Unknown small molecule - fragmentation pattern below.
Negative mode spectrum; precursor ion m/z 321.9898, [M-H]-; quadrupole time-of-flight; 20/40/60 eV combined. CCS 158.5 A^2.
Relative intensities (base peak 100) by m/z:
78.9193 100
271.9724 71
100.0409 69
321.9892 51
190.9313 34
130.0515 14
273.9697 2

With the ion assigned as [M-H]-, the free molecule has mass 321.9898 + 1.0073 = 322.9971.
Allowing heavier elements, C11H12BrF2NO3 fits at +0.7 ppm (RDBE 5).
Breaking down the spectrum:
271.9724 C10H8BrFNO2-, loss of CH3FO
190.9313 C6H2BrF2-, loss of C5H9NO3
130.0515 C5H8NO3-, loss of C6H3BrF2
100.0409 C4H6NO2-, loss of C7H5BrF2O
78.9193 Br-, loss of C11H11F2NO3; bromide
Structural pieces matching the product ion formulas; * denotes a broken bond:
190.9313 *c1cc(F)cc(Br)c1F
130.0515 *C(=O)NC(C)(CO)CO
Here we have 3-bromo-N-(1,3-dihydroxy-2-methylpropan-2-yl)-2,5-difluorobenzamide, C11H12BrF2NO3, whose SMILES is Brc1cc(F)cc(C(=O)NC(C)(CO)CO)c1F.
